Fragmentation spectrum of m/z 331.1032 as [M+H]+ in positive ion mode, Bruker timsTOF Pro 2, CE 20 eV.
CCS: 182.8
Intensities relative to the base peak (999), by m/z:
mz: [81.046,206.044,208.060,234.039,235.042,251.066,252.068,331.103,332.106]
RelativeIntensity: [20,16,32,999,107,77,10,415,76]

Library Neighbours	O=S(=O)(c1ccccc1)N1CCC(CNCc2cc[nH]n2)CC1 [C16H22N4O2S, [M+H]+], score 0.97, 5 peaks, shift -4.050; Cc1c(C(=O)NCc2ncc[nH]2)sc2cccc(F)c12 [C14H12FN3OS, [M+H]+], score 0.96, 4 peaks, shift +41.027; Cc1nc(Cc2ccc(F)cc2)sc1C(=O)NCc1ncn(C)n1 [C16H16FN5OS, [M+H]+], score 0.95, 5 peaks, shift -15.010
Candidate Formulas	C18H19ClN2S (+0.5 ppm), C16H15FN4OS (+2.6 ppm), C9H17F6N2O2P (+8.3 ppm), C16H12F2N4O2 (+9.4 ppm), C15H14F4N2O2 (-9.7 ppm); 74 CHNOPSFCl formulas within 10 ppm
Formula	C16H15FN4OS
Groups	amide; benzene ring; pyrazole; thiazole; aryl fluoride
Smiles	Cc1nc(Cc2ccc(F)cc2)sc1C(=O)NCc1cc[nH]n1
